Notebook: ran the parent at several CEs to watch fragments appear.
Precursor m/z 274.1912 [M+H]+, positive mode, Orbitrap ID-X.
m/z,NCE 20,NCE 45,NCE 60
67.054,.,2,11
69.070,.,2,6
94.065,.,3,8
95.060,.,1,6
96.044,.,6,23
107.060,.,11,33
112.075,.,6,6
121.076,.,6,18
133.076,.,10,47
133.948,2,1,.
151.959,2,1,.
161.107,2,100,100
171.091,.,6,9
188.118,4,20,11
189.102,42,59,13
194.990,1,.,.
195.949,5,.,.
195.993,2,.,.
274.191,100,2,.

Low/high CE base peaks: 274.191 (C16H24N3O+) / 161.107 (C10H13N2+).
Formula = C16H23N3O
Smiles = O=C(NC1CCCC1)C1CCCN(c2ccccn2)C1
